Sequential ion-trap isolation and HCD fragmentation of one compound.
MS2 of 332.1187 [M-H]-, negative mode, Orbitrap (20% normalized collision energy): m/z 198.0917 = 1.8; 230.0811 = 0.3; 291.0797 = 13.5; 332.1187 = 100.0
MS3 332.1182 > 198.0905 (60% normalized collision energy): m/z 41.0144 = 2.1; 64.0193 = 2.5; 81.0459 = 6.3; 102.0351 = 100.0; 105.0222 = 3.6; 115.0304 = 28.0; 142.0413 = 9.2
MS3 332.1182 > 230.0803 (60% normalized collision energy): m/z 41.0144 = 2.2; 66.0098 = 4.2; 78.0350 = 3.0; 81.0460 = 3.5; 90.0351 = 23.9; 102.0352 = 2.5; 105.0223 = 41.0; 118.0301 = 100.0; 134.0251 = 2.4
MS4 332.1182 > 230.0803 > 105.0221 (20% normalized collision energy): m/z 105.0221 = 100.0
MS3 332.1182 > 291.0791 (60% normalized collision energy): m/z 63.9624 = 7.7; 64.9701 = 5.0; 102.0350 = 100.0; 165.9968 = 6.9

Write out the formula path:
C15H18N5O2S- -(C4H8NO2S)-> C11H10N4-
C15H18N5O2S- -(C3H5)-> C12H13N5O2S-
Question: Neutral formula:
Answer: C15H19N5O2S
Question: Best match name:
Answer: N-(prop-2-en-1-yl)-5-[3-(pyrrolidine-1-sulfonyl)phenyl]-4H-1,2,4-triazol-3-amine
Question: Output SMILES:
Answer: C=CCNc1n[nH]c(-c2cccc(S(=O)(=O)N3CCCC3)c2)n1
